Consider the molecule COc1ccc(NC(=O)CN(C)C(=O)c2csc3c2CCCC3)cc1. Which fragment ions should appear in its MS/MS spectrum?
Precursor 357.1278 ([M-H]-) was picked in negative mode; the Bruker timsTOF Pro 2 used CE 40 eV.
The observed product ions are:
Abundant (30-100%):
134.025
Less abundant (5-30%):
219.036 107.038 208.081 174.092 106.030 180.085 234.059
Low abundance (0-5%):
78.036
Ion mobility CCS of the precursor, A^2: 193.4
